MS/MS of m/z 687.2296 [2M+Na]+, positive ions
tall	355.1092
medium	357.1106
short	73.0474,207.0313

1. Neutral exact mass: 332.1195
2. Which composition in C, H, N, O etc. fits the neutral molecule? C17H20N2O3S
3. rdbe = 9
4. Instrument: Bruker timsTOF Pro 2
5. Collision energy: 60 eV
6. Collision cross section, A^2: 249.6
